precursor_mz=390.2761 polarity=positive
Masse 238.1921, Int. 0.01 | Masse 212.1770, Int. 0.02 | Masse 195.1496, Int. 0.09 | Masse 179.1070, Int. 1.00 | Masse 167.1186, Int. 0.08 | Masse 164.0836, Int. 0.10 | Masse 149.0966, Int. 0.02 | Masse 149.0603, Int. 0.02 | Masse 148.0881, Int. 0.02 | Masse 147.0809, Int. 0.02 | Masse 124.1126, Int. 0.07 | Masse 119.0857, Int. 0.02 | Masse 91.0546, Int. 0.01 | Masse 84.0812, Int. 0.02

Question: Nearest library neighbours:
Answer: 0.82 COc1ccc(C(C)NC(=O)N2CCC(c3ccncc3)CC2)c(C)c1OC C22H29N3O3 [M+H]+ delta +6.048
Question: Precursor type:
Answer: [M+H]+
Question: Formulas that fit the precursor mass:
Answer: C20H40NO4P (-1.7 ppm), C22H35N3O3 (+2.5 ppm), C15H32FN9O2 (+6.5 ppm), C19H36F5NO (-7.4 ppm); 22 CHNOPSFCl formulas within 10 ppm
Question: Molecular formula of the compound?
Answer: C22H35N3O3
Question: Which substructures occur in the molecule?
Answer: methoxy; tertiary amine; urea; benzene ring; piperidine
Question: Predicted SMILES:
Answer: COc1ccc(C(C)NC(=O)N2CCC(N3CCCCC3)CC2)c(C)c1OC
Question: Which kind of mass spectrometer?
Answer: Bruker timsTOF Pro 2
Question: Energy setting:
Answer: 40 eV
Question: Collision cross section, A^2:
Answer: 187.3
